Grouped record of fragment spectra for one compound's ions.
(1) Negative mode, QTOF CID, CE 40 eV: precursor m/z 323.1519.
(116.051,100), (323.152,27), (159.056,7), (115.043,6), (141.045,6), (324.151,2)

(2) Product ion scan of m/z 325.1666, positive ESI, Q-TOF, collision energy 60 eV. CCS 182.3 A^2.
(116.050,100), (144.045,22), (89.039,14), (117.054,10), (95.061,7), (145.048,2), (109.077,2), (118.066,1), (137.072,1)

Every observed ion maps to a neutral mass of 324.1592 from 323.1519 as [M-H]-; 324.1593 from 325.1666 as [M+H]+.
1. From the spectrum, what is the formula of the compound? C18H20N4O2
2. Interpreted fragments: from the [M-H]- precursor, 159.056 C9H7N2O-, 141.045 C9H5N2-, 116.051 C8H6N-, 115.043 C8H5N-
3. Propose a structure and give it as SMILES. C1CCC(NC(=O)c2ccc3[nH]ccc3c2)C(c2cnn(C)c2)O1
